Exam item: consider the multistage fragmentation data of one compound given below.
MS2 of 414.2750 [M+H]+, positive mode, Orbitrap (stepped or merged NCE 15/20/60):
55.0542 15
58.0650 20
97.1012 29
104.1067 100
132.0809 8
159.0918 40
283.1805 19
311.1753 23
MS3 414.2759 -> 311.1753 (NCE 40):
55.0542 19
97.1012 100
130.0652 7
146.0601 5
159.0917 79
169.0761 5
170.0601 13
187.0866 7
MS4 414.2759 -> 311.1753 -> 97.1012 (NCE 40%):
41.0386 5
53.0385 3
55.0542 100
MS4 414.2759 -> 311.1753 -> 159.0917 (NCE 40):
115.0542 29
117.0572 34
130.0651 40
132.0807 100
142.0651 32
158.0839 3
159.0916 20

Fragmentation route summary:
C24H36N3O3+ -(C5H13NO)-> C19H23N2O2+ -(C12H10N2O2)-> C7H13+
C24H36N3O3+ -(C5H13NO)-> C19H23N2O2+ -(C9H12O2)-> C10H11N2+
{"formula": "C24H35N3O3", "class": "Amino acids, peptides, and analogues", "smiles": "CCOCCCNC(=O)C(Cc1c[nH]c2ccccc12)NC(=O)C1CCC(C)CC1", "name": "N-(3-ETHOXYPROPYL)-3-(1H-INDOL-3-YL)-2-[(4-METHYLCYCLOHEXYL)FORMAMIDO]PROPANAMIDE"}
